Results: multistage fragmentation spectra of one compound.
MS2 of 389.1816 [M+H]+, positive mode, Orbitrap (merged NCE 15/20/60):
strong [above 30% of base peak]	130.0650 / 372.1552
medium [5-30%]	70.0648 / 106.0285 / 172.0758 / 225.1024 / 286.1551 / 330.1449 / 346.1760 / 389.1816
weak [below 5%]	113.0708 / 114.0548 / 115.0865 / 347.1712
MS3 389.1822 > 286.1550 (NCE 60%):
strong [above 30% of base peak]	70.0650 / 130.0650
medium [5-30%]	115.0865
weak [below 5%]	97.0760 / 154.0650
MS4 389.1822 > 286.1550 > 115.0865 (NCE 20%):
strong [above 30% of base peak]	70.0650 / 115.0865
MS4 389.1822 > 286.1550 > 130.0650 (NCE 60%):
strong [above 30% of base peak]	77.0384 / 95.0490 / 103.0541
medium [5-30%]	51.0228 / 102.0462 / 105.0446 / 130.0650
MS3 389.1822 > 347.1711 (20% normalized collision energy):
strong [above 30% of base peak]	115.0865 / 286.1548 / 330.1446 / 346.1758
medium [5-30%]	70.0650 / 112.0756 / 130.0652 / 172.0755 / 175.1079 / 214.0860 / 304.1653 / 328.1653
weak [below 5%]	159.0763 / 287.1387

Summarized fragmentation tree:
C19H25N4O5+ -(C3H5NO3)-> C16H20N3O2+ -(C11H9NO)-> C5H11N2O+
C19H25N4O5+ -(C3H5NO3)-> C16H20N3O2+ -(C7H12N2O2)-> C9H8N+
C19H25N4O5+ -(C2H2O)-> C17H23N4O4+
1. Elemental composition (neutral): C19H24N4O5
2. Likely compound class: Organic acids and derivatives > Carboxylic acids and derivatives > Amino acids, peptides, and analogues
3. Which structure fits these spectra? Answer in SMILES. CC(=O)c1cn(CCC(=O)NC(CCCNC(N)=O)C(=O)O)c2ccccc12
